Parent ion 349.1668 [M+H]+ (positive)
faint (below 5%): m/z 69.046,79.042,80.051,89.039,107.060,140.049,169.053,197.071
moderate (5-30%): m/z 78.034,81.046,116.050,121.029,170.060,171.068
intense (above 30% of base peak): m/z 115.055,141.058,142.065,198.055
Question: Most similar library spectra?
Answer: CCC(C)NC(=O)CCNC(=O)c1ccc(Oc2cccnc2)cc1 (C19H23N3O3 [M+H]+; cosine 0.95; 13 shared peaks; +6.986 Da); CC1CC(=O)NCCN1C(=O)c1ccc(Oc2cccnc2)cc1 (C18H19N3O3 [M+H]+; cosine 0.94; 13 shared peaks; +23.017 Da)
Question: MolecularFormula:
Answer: C20H20N4O2
Question: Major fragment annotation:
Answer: 198.055 C12H8NO2+; 170.060 C11H8NO+; 142.065 C10H8N+; 141.058 C10H7N+; 116.050 C8H6N+
Question: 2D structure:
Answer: c1[nH]ncc1C1CCCCN1C(=O)c1ccc(Oc2cccnc2)cc1
Question: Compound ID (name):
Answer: 3-{4-[2-(1H-pyrazol-4-yl)piperidine-1-carbonyl]phenoxy}pyridine
Question: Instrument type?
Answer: Bruker timsTOF Pro 2
Question: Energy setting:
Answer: 60 eV
Question: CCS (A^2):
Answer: 179.8
